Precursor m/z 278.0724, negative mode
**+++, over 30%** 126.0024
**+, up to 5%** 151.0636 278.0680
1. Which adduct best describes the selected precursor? [M-H]-
2. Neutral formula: C11H13N5O2S
3. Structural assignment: CCn1ncnc1CNC(=O)c1ccc(C(N)=O)s1
4. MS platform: Bruker timsTOF Pro 2
5. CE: 20 eV
6. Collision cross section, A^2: 163.1
